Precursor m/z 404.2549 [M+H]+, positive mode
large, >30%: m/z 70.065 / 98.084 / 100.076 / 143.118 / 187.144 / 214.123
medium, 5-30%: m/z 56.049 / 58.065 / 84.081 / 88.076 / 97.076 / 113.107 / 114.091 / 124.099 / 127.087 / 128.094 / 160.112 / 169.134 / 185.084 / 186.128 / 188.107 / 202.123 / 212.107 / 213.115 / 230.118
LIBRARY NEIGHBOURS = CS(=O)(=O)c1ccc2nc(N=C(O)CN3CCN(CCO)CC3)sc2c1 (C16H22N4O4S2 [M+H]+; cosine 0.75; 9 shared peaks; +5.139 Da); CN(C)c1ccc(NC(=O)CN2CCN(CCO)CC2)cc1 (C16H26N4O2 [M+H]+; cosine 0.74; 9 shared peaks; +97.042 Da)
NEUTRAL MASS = 403.2471
FORMULA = C22H33N3O4
SMILES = CCn1c(C)c(C(C)=O)c2cc(OCC(O)CN3CCN(CCO)CC3)ccc21
INSTRUMENT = Orbitrap ID-X
COLLISION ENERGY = NCE 60
